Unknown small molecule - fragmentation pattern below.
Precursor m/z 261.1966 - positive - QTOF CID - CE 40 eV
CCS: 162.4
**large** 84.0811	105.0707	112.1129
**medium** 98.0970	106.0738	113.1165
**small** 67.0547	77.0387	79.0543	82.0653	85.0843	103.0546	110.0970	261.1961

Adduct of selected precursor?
[M+H]+
What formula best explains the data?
C16H24N2O
Assigned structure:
CCN1CCCC1CNC(=O)Cc1ccccc1C
